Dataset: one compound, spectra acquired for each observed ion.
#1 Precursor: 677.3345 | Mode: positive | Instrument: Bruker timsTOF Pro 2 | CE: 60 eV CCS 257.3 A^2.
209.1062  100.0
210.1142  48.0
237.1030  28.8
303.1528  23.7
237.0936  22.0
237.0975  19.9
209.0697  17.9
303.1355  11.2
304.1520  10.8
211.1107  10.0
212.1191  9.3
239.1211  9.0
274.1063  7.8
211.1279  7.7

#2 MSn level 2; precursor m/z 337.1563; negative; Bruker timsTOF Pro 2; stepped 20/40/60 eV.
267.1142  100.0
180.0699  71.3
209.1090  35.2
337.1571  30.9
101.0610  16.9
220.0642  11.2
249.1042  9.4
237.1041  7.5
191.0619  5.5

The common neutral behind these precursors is 338.1636 from 677.3345 as [2M+H]+, 338.1636 from 337.1563 as [M-H]-.
formula: C20H22N2O3
fragments: from the [M-H]- precursor, 267.1142 C16H15N2O2-, 220.0642 C14H8N2O-, 209.1090 C14H13N2-, 180.0699 C12H8N2-, 101.0610 C5H9O2-
smiles: CCn1c2ccccc2c2cc(NC(=O)C(O)C3(O)CCC3)ccc21
